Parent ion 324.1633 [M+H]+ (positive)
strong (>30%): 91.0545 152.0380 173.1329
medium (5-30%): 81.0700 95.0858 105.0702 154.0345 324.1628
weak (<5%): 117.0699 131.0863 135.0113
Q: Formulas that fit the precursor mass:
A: C17H25NO3S (+1.6 ppm), C14H23F2NO5 (+4.9 ppm), C15H22FN5S (-6.1 ppm); 28 CHNOPSFCl formulas within 10 ppm
Q: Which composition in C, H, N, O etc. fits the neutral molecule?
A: C17H25NO3S
Q: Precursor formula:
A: C17H26NO3S+
Q: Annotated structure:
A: CC(C(=O)NC1CCCCC1Cc1ccccc1)S(C)(=O)=O
Q: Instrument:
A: Bruker timsTOF Pro 2
Q: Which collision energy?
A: 20 eV
Q: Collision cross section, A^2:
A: 171.1
